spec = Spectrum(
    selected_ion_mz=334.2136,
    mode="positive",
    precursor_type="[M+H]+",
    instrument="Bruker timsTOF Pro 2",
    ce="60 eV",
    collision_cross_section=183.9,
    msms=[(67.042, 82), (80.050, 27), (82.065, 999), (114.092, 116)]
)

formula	C18H27N3O3
smiles	COc1ccccc1N1CCN(C(=O)C2CC(OC)CN2C)CC1
